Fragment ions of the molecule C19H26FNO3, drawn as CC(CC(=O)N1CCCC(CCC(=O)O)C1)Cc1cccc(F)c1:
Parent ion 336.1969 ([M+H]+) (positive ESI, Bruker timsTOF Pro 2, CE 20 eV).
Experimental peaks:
strong (>30%): 140.1077 158.1183 336.1983
medium (5-30%): 179.0873
weak (<5%): 96.0812
CCS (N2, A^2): 174.8
